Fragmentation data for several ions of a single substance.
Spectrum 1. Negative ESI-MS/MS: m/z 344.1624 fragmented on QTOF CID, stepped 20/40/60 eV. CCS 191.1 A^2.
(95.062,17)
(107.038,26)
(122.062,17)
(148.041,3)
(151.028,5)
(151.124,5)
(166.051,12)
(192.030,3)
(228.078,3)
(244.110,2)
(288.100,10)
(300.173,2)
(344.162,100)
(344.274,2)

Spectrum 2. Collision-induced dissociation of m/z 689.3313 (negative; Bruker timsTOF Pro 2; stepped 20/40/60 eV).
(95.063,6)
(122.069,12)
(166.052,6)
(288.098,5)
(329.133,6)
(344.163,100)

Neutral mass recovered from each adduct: 345.1697 from 344.1624 as [M-H]-; 345.1693 from 689.3313 as [2M-H]-.
- What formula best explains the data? C18H23N3O4
- Formula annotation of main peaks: from the [2M-H]- precursor, 344.163 C18H22N3O4-; 288.098 C14H14N3O4-; 166.052 C8H8NO3-; 95.063 C5H7N2-
- Inferred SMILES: CCc1c(C(=O)Nc2ccc(C(=O)O)c(OC)c2)cnn1C(C)(C)C
- What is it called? 4-(1-tert-butyl-5-ethyl-1H-pyrazole-4-amido)-2-methoxybenzoic acid
